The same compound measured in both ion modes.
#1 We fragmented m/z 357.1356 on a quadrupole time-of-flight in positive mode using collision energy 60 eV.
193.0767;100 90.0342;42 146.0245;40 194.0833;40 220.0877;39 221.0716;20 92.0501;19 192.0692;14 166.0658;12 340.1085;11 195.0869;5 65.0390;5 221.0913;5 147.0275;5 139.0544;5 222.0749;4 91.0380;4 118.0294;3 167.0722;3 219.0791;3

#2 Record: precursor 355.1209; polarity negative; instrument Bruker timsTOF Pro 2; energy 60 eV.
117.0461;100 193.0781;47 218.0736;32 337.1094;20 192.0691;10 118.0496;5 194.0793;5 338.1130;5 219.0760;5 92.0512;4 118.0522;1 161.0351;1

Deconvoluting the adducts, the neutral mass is 356.1283 from 357.1356 as [M+H]+, 356.1282 from 355.1209 as [M-H]-.
1. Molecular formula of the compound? C21H16N4O2
2. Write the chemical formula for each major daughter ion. from the [M-H]- precursor, 337.1094 C21H13N4O-; 218.0736 C14H8N3-; 193.0781 C13H9N2-; 192.0691 C13H8N2-; 117.0461 C7H5N2-
3. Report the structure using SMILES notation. NC(=O)c1ccccc1NC(=O)c1ccc(-n2cnc3ccccc32)cc1
